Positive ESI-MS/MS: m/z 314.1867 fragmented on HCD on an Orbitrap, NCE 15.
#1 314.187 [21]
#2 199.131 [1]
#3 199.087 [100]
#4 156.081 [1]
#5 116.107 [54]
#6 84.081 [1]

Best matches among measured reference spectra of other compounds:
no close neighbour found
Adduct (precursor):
[M+H]+
Neutral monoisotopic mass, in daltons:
313.1790
Formula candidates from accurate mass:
C11H23N9S (-0.9 ppm), C18H23N3O2 (+1.3 ppm), C15H24FN3O3 (-2.4 ppm), C15H27ClF3N (+3.2 ppm), C13H24ClN7 (+4.0 ppm); 14 CHNOPSFCl formulas within 5 ppm
Assigned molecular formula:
C18H23N3O2
Structural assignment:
C1CN(C(=O)NCCc2cccc3cccnc23)CCC1OC
